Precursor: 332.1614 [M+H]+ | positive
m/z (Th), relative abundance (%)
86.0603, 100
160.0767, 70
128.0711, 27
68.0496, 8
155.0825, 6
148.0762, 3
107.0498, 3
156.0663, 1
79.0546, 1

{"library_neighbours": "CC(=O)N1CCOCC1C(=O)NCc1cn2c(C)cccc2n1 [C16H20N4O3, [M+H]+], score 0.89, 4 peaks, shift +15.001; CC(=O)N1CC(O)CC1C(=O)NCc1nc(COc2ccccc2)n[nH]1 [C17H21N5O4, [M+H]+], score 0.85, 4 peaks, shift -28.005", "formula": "C17H21N3O4", "smiles": "c1(C)cccc2oc(CCNC(=O)C3CC(O)CN3C(C)=O)nc12", "instrument": "Bruker timsTOF Pro 2", "collision_energy": "40 eV", "ccs": "172.5"}
